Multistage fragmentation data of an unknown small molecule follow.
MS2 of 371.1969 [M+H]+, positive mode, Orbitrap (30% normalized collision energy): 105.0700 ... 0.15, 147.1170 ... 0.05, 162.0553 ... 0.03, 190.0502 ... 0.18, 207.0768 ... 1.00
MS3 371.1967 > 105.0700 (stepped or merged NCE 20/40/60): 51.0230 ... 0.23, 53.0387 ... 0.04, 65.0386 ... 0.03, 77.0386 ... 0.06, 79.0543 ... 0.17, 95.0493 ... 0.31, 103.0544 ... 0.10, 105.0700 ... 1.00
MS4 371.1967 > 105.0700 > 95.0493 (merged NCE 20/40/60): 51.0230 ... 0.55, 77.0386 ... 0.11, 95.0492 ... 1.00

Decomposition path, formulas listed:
C21H27N2O4+ -(C13H18N2O4)-> C8H9+
Question: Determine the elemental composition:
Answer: C21H26N2O4
Question: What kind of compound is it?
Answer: Benzoxazinones
Question: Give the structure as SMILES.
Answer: c1ccc(CC(C)(C)NCC(O)c2ccc(O)c3c2OCC(=O)N3)c(C)c1
